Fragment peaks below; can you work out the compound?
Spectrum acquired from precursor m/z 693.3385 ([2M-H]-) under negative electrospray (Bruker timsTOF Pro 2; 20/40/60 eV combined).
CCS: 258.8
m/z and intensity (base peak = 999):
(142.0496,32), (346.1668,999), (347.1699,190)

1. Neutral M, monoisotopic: 347.1733
2. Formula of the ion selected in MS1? C38H49N2O10-
3. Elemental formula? C19H25NO5
4. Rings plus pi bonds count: 8
5. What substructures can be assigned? carboxylic acid; amide; methoxy; benzene ring
6. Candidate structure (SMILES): COc1ccc(C)cc1C1(CNC(=O)C2CC2C(=O)O)CCOCC1
